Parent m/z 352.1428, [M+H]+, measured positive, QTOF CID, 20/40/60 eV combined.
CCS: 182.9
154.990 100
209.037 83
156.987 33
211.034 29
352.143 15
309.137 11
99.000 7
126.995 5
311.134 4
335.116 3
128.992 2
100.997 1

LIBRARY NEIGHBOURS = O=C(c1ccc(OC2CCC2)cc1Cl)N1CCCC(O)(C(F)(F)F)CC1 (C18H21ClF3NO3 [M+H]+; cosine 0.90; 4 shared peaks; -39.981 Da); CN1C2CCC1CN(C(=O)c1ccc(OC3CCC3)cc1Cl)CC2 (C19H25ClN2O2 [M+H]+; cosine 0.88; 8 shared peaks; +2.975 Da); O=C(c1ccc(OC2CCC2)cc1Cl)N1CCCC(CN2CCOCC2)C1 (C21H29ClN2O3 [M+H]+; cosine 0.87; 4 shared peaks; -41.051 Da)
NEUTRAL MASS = 351.1350
CANDIDATE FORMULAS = C17H22ClN3O3 (+1.6 ppm), C10H24F3N5OS2 (-5.4 ppm), C11H22F4N3O3P (+5.8 ppm); 68 CHNOPSFCl formulas within 10 ppm
FORMULA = C17H22ClN3O3
FRAGMENTS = 335.116 C17H20ClN2O3+, 309.137 C16H22ClN2O2+, 209.037 C11H10ClO2+, 154.990 C7H4ClO2+, 126.995 C6H4ClO+, 99.000 C5H4Cl+
NEUTRAL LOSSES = H3N (ammonia) to 335.116; CHNO (isocyanic acid) to 309.137
SMILES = NC(=O)N1CCCN(C(=O)c2ccc(OC3CCC3)cc2Cl)CC1
